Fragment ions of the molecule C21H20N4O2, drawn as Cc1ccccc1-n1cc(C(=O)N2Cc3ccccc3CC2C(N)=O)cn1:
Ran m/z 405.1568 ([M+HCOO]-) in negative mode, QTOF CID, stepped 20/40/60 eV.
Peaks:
{116.0510   3 C8H6N-, 157.0772   71 C10H9N2-, 201.0671   13 C11H9N2O2-, 207.0564   3 C13H7N2O-, 209.0719   39 C13H9N2O-, 252.0768   7 C14H10N3O2-, 316.1452   16 C20H18N3O-, 341.1418   2 C21H17N4O-, 359.1514   100 C21H19N4O2-}
